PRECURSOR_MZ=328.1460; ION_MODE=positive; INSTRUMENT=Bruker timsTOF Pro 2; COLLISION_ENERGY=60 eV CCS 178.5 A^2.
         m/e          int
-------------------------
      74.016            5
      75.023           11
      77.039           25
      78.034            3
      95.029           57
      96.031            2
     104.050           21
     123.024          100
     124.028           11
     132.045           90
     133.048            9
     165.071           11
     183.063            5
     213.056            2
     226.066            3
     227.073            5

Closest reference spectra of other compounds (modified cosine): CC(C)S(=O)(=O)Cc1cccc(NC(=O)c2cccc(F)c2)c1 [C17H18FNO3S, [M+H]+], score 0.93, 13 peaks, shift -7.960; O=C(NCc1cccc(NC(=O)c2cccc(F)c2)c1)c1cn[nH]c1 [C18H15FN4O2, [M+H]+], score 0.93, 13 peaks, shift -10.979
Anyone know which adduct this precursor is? [M+H]+
Which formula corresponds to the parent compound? C18H18FN3O2
Precursor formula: C18H19FN3O2+
Characteristic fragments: 77.039 = phenyl
State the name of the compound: N-(3-{[(cyclopropylcarbamoyl)amino]methyl}phenyl)-4-fluorobenzamide
Output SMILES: O=C(NCc1cccc(NC(=O)c2ccc(F)cc2)c1)NC1CC1
